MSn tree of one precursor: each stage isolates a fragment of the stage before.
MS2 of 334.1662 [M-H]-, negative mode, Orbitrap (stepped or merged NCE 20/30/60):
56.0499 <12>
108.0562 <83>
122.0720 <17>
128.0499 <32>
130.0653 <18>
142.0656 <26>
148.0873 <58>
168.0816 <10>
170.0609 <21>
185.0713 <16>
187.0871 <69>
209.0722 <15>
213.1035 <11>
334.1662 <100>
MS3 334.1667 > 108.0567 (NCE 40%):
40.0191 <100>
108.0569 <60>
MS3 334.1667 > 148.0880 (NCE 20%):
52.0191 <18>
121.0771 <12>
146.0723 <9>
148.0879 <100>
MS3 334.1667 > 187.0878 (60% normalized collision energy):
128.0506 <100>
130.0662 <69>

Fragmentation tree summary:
C19H20N5O- -(C14H14N2O)-> C5H6N3-
C19H20N5O- -(C11H10N2O)-> C8H10N3-
C19H20N5O- -(C8H9N3)-> C11H11N2O-
formula	C19H21N5O
smiles	Cc1ccc(N2CC(N(C)C(=O)Cc3c[nH]c4ccccc34)C2)nn1
